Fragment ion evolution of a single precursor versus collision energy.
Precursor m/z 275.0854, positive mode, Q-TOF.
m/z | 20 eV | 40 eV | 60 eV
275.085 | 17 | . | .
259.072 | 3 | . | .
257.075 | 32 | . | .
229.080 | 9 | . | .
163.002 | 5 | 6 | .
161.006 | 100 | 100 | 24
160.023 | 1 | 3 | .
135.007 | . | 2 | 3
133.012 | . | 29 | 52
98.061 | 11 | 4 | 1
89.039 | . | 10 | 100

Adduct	[M+H]+
Fragments	257.075 C14H13N2OS+, 161.006 C9H5OS+, 133.012 C8H5S+, 98.061 C5H8NO+
Formula	C14H14N2O2S
Smiles	c12ccccc1cc(C(=O)NC1CCN(C)C1=O)s2
